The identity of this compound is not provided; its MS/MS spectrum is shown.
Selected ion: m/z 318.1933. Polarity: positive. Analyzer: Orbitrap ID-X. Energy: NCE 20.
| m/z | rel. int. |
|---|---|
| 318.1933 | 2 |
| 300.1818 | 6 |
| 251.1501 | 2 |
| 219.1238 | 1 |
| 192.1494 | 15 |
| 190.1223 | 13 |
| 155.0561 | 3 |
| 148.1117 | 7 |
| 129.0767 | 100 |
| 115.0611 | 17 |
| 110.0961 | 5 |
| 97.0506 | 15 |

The [M+H]+ assignment implies a neutral mass of 318.1933 - 1.0073 = 317.1860 Da.
A 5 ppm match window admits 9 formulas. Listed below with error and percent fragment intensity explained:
C13H24FN5O3 -0.9 ppm, 91%
C8H25ClFN9O +1.8 ppm, 8%
C14H28N3O3P -2.5 ppm, 14%
C16H23N5O2 +2.7 ppm, 100%
C13H27ClF3N3 +4.6 ppm, 7%
Best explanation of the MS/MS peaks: C16H23N5O2 (+2.7 ppm, RDBE 8).
Major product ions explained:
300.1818 C16H22N5O+, loss of water (H2O)
190.1223 C12H16NO+, loss of C4H8N4O
148.1117 C10H14N+, loss of C6H10N4O2
129.0767 C4H9N4O+, loss of C12H15NO
115.0611 C3H7N4O+, loss of C13H17NO
110.0961 C7H12N+, loss of C9H12N4O2
97.0506 C3H5N4+, loss of C13H19NO2
Answer: C16H23N5O2, COCc1nc(NC(=O)CC2(n3cccc3)CCCCC2)n[nH]1
